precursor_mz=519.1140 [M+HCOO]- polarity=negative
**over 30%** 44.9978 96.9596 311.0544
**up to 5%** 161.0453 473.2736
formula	C23H22O11
np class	Shikimates and Phenylpropanoids > Isoflavonoids
groups	alcohol, methoxy, glycoside, benzene ring
smiles	COc1c2c(cc3occ(-c4ccc(OC5OC(CO)C(O)C(O)C5O)cc4)c(=O)c13)OCO2
name	5-Methoxy-4'-(beta-D-glucopyranosyloxy)-6,7-(methylenedioxy)isoflavone
main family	Iridaceae
instrument	Orbitrap ID-X
collision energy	NCE 20
